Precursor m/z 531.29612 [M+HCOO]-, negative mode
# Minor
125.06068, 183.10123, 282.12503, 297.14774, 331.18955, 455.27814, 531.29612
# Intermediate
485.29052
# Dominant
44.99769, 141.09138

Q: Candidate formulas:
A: C29H42O6 (-0.5 ppm), C22H40ClFN8O (-3.8 ppm), C22H47O9P (+4.4 ppm); 57 CHNOPSFCl formulas within 5 ppm
Q: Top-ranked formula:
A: C29H42O6
Q: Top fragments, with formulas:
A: 485.29052 C29H41O6-, 331.18955 C20H27O4-, 141.09138 C8H13O2-, 44.99769 CHO2-
Q: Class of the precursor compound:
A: Lipids and lipid-like molecules > Steroids and steroid derivatives > Pregnane steroids
Q: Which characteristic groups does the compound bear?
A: ester, ketone, alcohol, steroid-type tetracycle
Q: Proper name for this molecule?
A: Hydrocortisone cypionate
Q: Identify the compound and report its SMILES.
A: CC12CCC(=O)C=C1CCC1C2C(O)CC2(C)C1CCC2(O)C(=O)COC(=O)CCC1CCCC1
Q: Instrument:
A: Orbitrap ID-X
Q: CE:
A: merged NCE 15/20/60
